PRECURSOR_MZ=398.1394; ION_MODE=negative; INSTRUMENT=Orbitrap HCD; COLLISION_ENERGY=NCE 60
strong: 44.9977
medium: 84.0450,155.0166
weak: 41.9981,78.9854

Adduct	[M+HCOO]-
Formula	C16H23N3O4S
Fragments	155.0166 C7H7O2S-, 84.0450 C4H6NO-, 41.9981 CNO-
Diagnostic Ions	41.9981 = cyanate
Smiles	CC(CN1CCCC1=O)NC(=O)NCc1ccc(S(C)(=O)=O)cc1
